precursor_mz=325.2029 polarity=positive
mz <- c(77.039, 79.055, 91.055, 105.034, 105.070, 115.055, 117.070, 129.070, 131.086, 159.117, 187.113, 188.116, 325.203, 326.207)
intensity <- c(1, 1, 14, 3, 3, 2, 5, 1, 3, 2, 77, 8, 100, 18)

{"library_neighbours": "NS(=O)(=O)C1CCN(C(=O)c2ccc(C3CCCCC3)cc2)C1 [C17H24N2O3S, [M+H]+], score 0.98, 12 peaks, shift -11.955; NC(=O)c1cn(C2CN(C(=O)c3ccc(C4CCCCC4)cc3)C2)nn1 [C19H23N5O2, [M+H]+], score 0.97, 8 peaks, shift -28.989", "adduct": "[M+H]+", "neutral_mass": "324.1950", "formula": "C19H24N4O", "fragments": "187.113 C13H15O+, 117.070 C9H9+, 105.034 C7H5O+, 91.055 C7H7+", "groups": "amide; benzene ring", "smiles": "Cc1nnc2n1CCN(C(=O)c1ccc(C3CCCCC3)cc1)C2", "instrument": "Bruker timsTOF Pro 2", "collision_energy": "20/40/60 eV combined", "ccs": "191.4"}
